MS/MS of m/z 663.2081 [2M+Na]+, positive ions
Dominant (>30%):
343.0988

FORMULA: C15H14F2N4O2
INSTRUMENT: Bruker timsTOF Pro 2
COLLISION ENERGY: 40 eV
CCS: 243.7
